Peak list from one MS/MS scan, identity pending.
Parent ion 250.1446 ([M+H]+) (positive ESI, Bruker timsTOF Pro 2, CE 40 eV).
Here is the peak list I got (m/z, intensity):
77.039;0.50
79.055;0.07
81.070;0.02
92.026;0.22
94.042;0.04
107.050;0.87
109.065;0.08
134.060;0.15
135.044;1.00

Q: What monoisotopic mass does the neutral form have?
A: 249.1365
Q: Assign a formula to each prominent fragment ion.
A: 135.044 C8H7O2+; 107.050 C7H7O+; 77.039 C6H5+
Q: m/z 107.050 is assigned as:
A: C7H7O+
Q: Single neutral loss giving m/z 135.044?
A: C6H13NO
Q: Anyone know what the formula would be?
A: C14H19NO3
Q: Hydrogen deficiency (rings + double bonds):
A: 6
Q: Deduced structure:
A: COc1cccc(C(=O)NC2COCC2(C)C)c1
